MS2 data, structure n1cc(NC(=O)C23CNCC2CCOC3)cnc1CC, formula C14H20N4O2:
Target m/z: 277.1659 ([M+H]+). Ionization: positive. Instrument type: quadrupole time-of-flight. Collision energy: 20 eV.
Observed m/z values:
strong (>30%): 126.0916 [C7H12NO+] 154.0867 [C8H12NO2+] 277.1662 [C14H21N4O2+]
medium (5-30%): 124.0869 [C6H10N3+]
weak (<5%): 82.0653 [C5H8N+] 97.0648 [C6H9O+] 125.0599 [C7H9O2+] 259.1557 [C14H19N4O+]
Collision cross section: 174.7
